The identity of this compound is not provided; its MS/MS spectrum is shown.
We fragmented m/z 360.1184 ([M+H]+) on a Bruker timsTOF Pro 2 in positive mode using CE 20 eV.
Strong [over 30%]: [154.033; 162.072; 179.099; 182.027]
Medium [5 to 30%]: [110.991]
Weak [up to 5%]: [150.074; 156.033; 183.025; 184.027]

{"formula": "C18H18FN3O2S", "smiles": "CC(NC(=O)c1cccs1)C(=O)NCCc1c[nH]c2cc(F)ccc12"}
